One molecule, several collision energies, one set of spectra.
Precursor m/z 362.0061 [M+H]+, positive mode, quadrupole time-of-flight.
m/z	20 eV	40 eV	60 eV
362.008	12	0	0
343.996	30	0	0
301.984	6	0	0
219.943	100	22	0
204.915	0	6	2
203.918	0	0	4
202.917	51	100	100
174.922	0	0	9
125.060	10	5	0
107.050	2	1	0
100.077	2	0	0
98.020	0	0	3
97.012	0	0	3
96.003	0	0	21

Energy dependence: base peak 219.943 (C6H7BrNOS+) at low CE -> 202.917 (C6H4BrOS+) at high CE.
Peak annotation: 343.996 C13H15BrNO3S+, 219.943 C6H7BrNOS+, 202.917 C6H4BrOS+, 96.003 C5H4S+. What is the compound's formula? C13H16BrNO4S. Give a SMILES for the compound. Cc1csc(C(=O)NC2(CC(=O)O)CCOCC2)c1Br.
